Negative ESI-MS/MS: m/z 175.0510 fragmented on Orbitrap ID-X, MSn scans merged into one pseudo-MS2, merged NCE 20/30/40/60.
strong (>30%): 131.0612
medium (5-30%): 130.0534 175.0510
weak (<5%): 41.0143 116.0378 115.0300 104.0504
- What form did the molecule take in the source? [M-H]-
- So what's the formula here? C9H8N2O2
- Which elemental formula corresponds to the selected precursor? C9H7N2O2-
- Proposed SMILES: Cc1cc(C(=O)O)c2[nH]ncc2c1
